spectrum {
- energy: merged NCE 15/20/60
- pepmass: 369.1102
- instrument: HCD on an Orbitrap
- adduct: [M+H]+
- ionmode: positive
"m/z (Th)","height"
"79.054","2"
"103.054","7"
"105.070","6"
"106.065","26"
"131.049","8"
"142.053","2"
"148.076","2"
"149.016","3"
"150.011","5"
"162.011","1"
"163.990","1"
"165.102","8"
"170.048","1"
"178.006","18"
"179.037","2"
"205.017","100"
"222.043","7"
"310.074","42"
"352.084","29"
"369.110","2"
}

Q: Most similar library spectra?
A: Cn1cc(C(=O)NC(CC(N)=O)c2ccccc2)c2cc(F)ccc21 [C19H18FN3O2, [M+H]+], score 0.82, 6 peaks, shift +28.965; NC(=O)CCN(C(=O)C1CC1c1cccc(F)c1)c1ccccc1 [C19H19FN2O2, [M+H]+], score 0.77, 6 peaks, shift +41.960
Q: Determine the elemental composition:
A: C19H17ClN4O2
Q: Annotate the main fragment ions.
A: 352.084 C19H15ClN3O2+; 310.074 C17H13ClN3O+; 205.017 C10H6ClN2O+
Q: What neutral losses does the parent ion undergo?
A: H3N (ammonia) to 352.084
Q: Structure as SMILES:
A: NC(=O)CC(NC(=O)c1cn[nH]c1-c1ccccc1Cl)c1ccccc1
